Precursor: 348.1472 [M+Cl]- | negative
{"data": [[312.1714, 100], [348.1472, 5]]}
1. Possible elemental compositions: C10H27N5O4S (-1.8 ppm), C15H27ClF3N (-2.0 ppm), C18H23N3O2 (-3.9 ppm); 14 CHNOPSFCl formulas within 5 ppm
2. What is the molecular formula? C18H23N3O2
3. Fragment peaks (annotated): 312.1714 C18H22N3O2-
4. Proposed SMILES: CC(=O)c1ccc(NC(=O)C(C)Cn2nc(C)c(C)c2C)cc1
5. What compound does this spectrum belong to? N-(4-acetylphenyl)-2-methyl-3-(3,4,5-trimethyl-1H-pyrazol-1-yl)propanamide
6. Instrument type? Orbitrap ID-X
7. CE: NCE 15
